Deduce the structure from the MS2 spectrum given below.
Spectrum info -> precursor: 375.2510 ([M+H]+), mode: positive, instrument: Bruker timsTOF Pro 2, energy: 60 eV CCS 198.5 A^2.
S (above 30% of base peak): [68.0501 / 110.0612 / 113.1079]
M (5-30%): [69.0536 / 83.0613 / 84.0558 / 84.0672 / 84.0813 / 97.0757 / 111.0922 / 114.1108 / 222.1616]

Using [M+H]+, the arithmetic 375.2510 - 1.0073 gives 374.2437 Da for M.
Accurate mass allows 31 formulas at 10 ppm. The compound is C19H30N6O2 (+1.9 ppm, 8 rings plus double bonds).
Fragment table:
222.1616 C12H20N3O+, loss of C7H11N3O
113.1079 C6H13N2+, loss of C13H18N4O2
111.0922 C6H11N2+, loss of C13H20N4O2
110.0612 C6H8NO+, loss of C13H23N5O
84.0813 C5H10N+, loss of C14H21N5O2
84.0672 C4H8N2+, loss of C15H23N4O2
84.0558 C3H6N3+, loss of C16H25N3O2
83.0613 C4H7N2+, loss of C15H24N4O2
68.0501 C4H6N+, loss of C15H25N5O2
Suggested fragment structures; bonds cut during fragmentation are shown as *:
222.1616 *C(C)N1CCN(Cc2c(C)noc2C)CC1
113.1079 *C(C)N1CCN(*)CC1
111.0922 *c1ccnn1C(C)C
110.0612 *Cc1c(C)noc1C
The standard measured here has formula C19H30N6O2 and structure Cc1noc(C)c1CN1CCN(C(C)C(=O)Nc2ccnn2C(C)C)CC1.
